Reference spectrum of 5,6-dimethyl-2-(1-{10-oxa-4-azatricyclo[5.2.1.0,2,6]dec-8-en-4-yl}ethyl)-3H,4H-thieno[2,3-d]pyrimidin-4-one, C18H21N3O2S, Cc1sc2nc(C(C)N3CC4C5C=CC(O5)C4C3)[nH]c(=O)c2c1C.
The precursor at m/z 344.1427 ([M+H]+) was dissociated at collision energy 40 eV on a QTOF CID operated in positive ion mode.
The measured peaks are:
96.0811, 0.11 / 154.0328, 0.05 / 189.0491, 0.02 / 207.0595, 1.00 / 276.1176, 0.06
CCS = 180.3
